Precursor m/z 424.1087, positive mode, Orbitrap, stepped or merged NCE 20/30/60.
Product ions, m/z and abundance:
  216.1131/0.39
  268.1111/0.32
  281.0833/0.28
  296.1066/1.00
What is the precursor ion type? [M+H]+. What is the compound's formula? C19H22ClN3O4S. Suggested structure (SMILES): Cc1cc2c(cc1NC(=O)C(C)(C)Oc1ccc(Cl)cc1)N(C)S(=O)(=O)N2C.
